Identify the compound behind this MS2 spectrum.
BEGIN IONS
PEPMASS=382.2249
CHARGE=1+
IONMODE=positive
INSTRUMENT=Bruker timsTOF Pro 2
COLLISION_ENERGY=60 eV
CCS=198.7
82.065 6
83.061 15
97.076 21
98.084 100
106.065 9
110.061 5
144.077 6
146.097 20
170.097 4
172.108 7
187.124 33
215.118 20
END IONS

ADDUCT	[M+H]+
FORMULA	C21H27N5O2
GROUPS	lactam; tertiary amine; benzene ring; piperazine
SMILES	O=C1C(N2CCN(Cc3nnc(C4CC4)o3)CC2)CCCN1c1ccccc1
